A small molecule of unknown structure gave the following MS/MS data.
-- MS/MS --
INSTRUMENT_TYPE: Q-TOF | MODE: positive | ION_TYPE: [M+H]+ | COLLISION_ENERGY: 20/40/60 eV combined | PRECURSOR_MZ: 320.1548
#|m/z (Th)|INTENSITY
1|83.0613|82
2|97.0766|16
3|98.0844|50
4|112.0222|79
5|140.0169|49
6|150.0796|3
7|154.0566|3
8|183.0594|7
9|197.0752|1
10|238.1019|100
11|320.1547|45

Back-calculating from [M+H]+, 320.1548 - 1.0073 yields a neutral mass of 319.1475 Da.
Of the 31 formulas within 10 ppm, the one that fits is C15H21N5OS (+2.6 ppm, RDBE 8).
Key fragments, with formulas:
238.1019 C11H16N3OS+, loss of C4H6N2
183.0594 C8H11N2OS+, loss of C7H11N3
140.0169 C6H6NOS+, loss of C9H16N4
112.0222 C5H6NS+, loss of C10H16N4O
98.0844 C5H10N2+, loss of C10H12N3OS
97.0766 C5H9N2+, loss of C10H13N3OS
83.0613 C4H7N2+, loss of C11H15N3OS
Note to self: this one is Cn1ccnc1C1CN(C(=O)c2cnc(CC)s2)CCN1C, C15H21N5OS.
